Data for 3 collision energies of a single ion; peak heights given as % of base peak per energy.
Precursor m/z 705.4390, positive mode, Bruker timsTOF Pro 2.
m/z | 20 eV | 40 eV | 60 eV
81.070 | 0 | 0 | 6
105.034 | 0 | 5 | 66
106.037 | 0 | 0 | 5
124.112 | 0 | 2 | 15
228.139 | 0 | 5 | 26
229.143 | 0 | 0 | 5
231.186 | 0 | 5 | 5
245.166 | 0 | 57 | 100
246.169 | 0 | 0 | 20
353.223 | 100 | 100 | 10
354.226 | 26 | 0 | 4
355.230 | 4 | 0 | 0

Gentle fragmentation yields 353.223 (C22H29N2O2+) as the main ion, while stronger fragmentation makes 245.166 (C15H21N2O+) the main ion.
1. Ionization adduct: [2M+H]+
2. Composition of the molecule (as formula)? C22H28N2O2
3. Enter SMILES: C#CCCCCC(=O)NC1(C2CCN(C(=O)c3ccccc3)CC2)CC1
